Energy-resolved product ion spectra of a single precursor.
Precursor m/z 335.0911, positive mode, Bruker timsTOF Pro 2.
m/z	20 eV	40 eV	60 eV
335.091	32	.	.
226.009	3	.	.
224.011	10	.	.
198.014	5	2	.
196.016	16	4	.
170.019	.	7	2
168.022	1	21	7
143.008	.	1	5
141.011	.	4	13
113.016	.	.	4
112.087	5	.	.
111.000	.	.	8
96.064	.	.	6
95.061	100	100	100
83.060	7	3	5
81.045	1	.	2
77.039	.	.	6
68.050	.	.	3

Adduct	[M+H]+
Fragments	224.011 C10H7ClNO3+, 196.016 C9H7ClNO2+, 168.022 C8H7ClNO+, 141.011 C7H6ClO+, 95.061 C5H7N2+
Formula	C15H15ClN4O3
Smiles	Cn1nccc1CNC(=O)CN1C(=O)COc2ccc(Cl)cc21
